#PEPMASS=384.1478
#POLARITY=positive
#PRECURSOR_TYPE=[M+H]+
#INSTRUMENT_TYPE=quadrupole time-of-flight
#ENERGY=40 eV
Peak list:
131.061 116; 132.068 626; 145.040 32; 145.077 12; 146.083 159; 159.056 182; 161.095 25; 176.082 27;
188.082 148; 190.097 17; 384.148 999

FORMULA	C21H22ClN3O2
RDBE	12
SMILES	Cn1cnc2cccc(C(=O)NCC3(c4ccc(Cl)cc4)CCOCC3)c21
